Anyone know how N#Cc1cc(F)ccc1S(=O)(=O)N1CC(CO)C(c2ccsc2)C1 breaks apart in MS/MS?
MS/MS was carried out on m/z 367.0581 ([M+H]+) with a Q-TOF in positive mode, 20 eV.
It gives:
strong (>30%): 97.011 [C5H5S+] 137.042 [C8H9S+] 149.042 [C9H9S+] 164.053 [C9H10NS+] 165.060 213.014 [C8H6FN2O2S+] 349.048 [C16H14FN2O2S2+] 367.058 [C16H16FN2O3S2+]
medium (5-30%): 115.055 123.026 [C7H7S+] 151.038 167.054 183.987 [C7H3FNO2S+] 239.029 [C10H8FN2O2S+] 251.029 [C11H8FN2O2S+] 265.044 [C12H10FN2O2S+] 283.055 [C12H12FN2O3S+]
weak (<5%): 103.055 139.038 166.050
